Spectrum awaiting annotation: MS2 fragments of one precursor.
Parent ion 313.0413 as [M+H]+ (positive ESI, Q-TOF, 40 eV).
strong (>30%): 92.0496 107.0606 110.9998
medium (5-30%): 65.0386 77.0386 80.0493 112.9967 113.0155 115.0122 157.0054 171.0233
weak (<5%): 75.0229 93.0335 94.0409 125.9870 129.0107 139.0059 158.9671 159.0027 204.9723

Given [M+H]+, one obtains M = 313.0413 - 1.0073 = 312.0340 Da.
Mass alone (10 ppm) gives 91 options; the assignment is C13H13ClN2O3S, error +1.5 ppm, RDBE 8.
Identify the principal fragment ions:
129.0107 C6H6ClO+, loss of C7H8N2O2S
113.0155 C6H6Cl+, loss of C7H8N2O3S
110.9998 C6H4Cl+, loss of C7H10N2O3S
107.0606 C6H7N2+, loss of C7H7ClO3S
92.0496 C6H6N+, loss of C7H8ClNO3S
80.0493 C5H6N+, loss of C8H8ClNO3S
77.0386 C6H5+, loss of C7H9ClN2O3S; phenyl
Matched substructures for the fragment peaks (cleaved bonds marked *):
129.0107 *Oc1ccc(Cl)cc1*
113.0155 *c1ccc(Cl)cc1*
110.9998 *c1ccc(Cl)cc1*
107.0606 *NCc1ccccn1
Pretty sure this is COc1ccc(Cl)cc1S(=O)(=O)NCc1ccccn1 - formula checks out as C13H13ClN2O3S.
Alternative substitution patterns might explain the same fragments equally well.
